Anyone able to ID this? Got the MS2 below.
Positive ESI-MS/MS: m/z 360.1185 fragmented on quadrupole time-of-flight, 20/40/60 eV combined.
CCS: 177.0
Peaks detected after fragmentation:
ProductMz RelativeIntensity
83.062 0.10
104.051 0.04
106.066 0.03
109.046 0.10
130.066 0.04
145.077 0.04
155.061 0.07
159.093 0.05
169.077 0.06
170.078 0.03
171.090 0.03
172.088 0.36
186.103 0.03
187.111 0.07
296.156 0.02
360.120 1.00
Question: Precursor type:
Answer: [M+H]+
Question: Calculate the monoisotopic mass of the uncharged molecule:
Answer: 359.1104
Question: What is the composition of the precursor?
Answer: C18H19FN3O2S+
Question: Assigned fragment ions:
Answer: 109.046 C7H6F+, 83.062 C4H7N2+
Question: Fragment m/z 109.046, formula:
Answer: C7H6F+
Question: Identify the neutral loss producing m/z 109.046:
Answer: C11H13N3O2S
Question: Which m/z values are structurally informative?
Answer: 109.046 = fluorobenzyl
Question: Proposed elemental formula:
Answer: C18H18FN3O2S
Question: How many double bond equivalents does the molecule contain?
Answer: 11
Question: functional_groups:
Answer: sulfonamide; benzene ring; imidazole; aryl fluoride
Question: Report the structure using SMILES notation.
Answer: Cc1nccn1-c1ccccc1CNS(=O)(=O)Cc1ccccc1F
